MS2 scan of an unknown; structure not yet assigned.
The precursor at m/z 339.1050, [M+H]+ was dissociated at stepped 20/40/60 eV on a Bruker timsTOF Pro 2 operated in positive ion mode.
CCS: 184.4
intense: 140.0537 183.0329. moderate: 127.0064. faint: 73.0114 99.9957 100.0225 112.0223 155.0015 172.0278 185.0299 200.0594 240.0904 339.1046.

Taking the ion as [M+H]+, the neutral mass is 339.1050 - 1.0073 = 338.0977 Da.
Elemental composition C15H19ClN4OS (+2.7 ppm, RDBE 8), picked from 88 formulas within 10 ppm.
Formulas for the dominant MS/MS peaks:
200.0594 C8H11ClN3O+, loss of C7H9NS
140.0537 C7H10NS+, loss of C8H10ClN3O
127.0064 C5H4ClN2+, loss of C10H16N2OS
Explained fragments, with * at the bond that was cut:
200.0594 *NC(=O)c1cnc(NCC)c(Cl)c1
140.0537 *C(C)(C)c1ncc(C)s1
127.0064 *Nc1ncc(*)cc1Cl
Thus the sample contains 5-chloro-6-(ethylamino)-N-[2-(5-methyl-1,3-thiazol-2-yl)propan-2-yl]pyridine-3-carboxamide (C15H19ClN4OS), drawn as n1cc(C)sc1C(C)(C)NC(=O)c1cnc(NCC)c(Cl)c1.
